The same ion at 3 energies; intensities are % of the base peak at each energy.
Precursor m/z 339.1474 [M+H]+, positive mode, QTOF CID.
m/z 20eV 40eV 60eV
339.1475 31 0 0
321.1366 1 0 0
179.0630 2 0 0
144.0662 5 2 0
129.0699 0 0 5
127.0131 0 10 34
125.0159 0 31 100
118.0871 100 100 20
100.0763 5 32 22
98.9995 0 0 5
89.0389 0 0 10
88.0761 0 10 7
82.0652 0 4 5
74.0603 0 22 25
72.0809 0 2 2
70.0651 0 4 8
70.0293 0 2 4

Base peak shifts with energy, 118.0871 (C5H12NO2+) first, then 125.0159 (C7H6Cl+) at the top of the ramp.
FRAGMENTS: 125.0159 C7H6Cl+, 118.0871 C5H12NO2+, 100.0763 C5H10NO+, 88.0761 C4H10NO+, 74.0603 C3H8NO+
FORMULA: C17H23ClN2O3
SMILES: O=C(NCC1(c2ccc(Cl)cc2)CCC1)N1CCOC(CO)C1
NAME: N-{[1-(4-chlorophenyl)cyclobutyl]methyl}-2-(hydroxymethyl)morpholine-4-carboxamide
